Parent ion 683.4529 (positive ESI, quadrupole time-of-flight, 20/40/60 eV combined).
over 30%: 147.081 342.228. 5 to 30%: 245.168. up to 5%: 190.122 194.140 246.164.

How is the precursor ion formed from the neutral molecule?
[2M+H]+
Neutral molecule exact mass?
341.2216
Candidate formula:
C19H27N5O
Formula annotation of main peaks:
342.228 C19H28N5O+, 147.081 C10H11O+
Please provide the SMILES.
CCc1nc(CN2CCN(C(=O)c3ccc(C(C)C)cc3)CC2)n[nH]1
